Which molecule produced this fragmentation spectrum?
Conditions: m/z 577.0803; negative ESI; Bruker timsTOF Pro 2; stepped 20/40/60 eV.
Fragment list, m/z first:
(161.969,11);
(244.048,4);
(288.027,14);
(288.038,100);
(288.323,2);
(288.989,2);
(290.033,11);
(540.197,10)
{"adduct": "[2M-H]-", "formula": "C11H15NO4S2", "name": "rac-2-[(1R,3S)-3-(thiophene-2-sulfonamido)cyclopentyl]acetic acid", "smiles": "O=C(O)CC1CCC(NS(=O)(=O)c2cccs2)C1"}
